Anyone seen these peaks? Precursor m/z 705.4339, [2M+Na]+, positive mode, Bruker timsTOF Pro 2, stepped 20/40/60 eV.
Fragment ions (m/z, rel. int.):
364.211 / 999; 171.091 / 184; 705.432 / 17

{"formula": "C19H27N5O", "smiles": "CCc1c(NC(=O)NC2CCCc3cccnc32)cnn1CC(C)C"}
